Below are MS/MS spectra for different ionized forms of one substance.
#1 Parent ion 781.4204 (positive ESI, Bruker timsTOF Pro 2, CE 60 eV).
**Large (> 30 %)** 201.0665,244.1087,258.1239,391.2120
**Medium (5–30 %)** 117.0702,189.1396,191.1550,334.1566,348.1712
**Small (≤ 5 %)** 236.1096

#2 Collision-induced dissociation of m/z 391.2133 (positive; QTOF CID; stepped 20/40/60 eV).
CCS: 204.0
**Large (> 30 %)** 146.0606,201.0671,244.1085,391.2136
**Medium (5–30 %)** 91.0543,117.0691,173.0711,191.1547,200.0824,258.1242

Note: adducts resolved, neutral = 390.2066 from 781.4204 as [2M+H]+, 390.2060 from 391.2133 as [M+H]+.
Top-ranked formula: C23H26N4O2. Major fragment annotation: from the [M+H]+ precursor, 258.1242 C14H16N3O2+; 244.1085 C13H14N3O2+; 201.0671 C11H9N2O2+; 200.0824 C11H10N3O+; 146.0606 C9H8NO+. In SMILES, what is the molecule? c1cc(OC)ccc1-c1cc(C(=O)N2CCN(C)CC2Cc2ccccc2)[nH]n1.
